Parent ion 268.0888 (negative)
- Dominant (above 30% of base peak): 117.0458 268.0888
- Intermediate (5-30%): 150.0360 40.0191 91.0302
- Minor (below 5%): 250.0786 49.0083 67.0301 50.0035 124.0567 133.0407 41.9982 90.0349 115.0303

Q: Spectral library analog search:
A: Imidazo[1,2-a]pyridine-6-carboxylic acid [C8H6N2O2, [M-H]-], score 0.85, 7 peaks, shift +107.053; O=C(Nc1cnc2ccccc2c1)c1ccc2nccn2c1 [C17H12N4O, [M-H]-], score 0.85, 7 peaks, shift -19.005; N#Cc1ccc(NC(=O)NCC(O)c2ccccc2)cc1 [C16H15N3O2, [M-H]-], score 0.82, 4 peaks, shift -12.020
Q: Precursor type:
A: [M-H]-
Q: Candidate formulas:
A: C8H20N3O3PS (-0.8 ppm), C15H12FN3O (-1.4 ppm), C7H14ClF2N7 (-2.4 ppm), C18H11N3 (+2.9 ppm), C10H21ClNO3P (+4.9 ppm); 11 CHNOPSFCl formulas within 5 ppm
Q: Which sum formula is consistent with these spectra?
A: C15H12FN3O
Q: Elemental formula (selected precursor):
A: C15H11FN3O-
Q: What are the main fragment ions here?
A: 250.0786 C15H9FN3-, 150.0360 C8H5FNO-, 117.0458 C7H5N2-
Q: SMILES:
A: Cc1cc(F)ccc1NC(=O)c1ccc2nccn2c1
Q: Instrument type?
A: Orbitrap ID-X, MSn scans merged into one pseudo-MS2
Q: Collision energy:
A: merged NCE 20/40/45/60
